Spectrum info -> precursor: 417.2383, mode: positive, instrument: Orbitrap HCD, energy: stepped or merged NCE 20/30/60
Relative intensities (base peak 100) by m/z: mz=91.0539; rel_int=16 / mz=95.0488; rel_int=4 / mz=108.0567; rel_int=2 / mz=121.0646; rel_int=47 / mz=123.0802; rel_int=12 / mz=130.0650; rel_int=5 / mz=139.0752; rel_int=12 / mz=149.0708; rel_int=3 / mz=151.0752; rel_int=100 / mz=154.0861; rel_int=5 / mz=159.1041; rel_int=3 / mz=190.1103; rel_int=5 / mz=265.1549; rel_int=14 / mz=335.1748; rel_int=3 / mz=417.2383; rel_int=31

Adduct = [M+H]+
Neutral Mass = 416.2311
Precursor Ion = C23H33N2O5+
Fragments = 151.0752 C9H11O2+, 121.0646 C8H9O+, 91.0539 C7H7+
Diagnostic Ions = 91.0539 = benzyl/tropylium
Formula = C23H32N2O5
Rdbe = 9
Groups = alcohol; methoxy; tertiary amine; aniline nitrogen; benzene ring; piperazine
Smiles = COc1ccc(OC)c(COCC(O)CN2CCN(c3ccccc3OC)CC2)c1
